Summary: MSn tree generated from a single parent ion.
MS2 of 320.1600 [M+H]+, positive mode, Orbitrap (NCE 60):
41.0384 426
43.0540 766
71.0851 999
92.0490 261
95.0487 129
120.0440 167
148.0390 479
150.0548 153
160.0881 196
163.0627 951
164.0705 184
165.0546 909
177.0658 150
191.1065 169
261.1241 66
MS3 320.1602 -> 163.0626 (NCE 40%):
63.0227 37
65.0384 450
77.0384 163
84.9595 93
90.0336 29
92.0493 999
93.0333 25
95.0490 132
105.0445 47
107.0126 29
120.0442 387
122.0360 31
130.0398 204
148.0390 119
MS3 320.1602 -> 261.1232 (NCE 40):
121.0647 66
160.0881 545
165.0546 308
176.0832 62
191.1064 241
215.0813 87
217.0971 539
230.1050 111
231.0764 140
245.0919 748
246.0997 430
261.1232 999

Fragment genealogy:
C16H22N3O4+ -(C2H5NO)-> C14H17N2O3+
FORMULA	C16H21N3O4
SMILES	CCC(CC)C(=O)Nc1nonc1-c1ccc(OC)c(OC)c1
